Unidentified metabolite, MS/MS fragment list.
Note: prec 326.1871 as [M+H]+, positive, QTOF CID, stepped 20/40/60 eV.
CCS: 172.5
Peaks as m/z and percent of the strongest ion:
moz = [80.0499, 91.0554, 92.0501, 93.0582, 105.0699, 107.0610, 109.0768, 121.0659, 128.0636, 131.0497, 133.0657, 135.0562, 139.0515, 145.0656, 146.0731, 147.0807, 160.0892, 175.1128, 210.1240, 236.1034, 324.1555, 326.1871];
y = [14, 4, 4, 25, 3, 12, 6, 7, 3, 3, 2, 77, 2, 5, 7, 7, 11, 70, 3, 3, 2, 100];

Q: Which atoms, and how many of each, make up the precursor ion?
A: C19H24N3O2+
Q: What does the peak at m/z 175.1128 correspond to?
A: C12H15O+
Q: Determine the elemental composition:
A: C19H23N3O2
Q: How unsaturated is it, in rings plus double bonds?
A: 10
Q: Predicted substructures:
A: methoxy, urea, benzene ring, pyridine
Q: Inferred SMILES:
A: COc1ccc2c(c1)CCCC2CNC(=O)NCc1ccncc1
